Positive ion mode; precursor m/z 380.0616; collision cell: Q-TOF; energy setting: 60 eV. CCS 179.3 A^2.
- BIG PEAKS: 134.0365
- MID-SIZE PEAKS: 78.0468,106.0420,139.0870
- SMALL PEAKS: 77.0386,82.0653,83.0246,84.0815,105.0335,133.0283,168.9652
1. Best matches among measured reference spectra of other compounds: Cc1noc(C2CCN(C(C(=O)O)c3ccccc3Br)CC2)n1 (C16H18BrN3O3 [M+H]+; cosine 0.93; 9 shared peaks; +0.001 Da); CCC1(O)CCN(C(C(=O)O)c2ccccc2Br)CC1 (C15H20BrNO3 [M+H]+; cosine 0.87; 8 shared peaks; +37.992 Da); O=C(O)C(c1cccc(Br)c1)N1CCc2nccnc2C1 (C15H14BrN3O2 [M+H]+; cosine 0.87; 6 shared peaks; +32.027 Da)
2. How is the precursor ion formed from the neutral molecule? [M+H]+
3. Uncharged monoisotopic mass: 379.0532
4. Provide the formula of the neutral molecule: C16H18BrN3O3
5. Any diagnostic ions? 77.0386 = phenyl
6. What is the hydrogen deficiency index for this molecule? 9
7. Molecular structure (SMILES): Cc1noc(C2CCCN(C(C(=O)O)c3ccccc3Br)C2)n1
